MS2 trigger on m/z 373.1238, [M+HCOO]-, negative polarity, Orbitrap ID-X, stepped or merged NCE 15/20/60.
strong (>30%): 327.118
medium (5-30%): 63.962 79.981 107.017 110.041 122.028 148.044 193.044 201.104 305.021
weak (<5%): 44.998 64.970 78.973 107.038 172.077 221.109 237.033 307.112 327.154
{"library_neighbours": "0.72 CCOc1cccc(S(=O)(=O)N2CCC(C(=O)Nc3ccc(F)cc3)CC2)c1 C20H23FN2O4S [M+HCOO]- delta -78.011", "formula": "C15H21FN2O3S", "fragments": "327.118 C15H20FN2O3S-, 122.028 C3H8NO2S-, 107.017 C3H7O2S-, 79.981 H2NO2S-, 63.962 O2S-", "smiles": "CCCS(=O)(=O)N1CCC(C(=O)Nc2ccccc2F)CC1"}
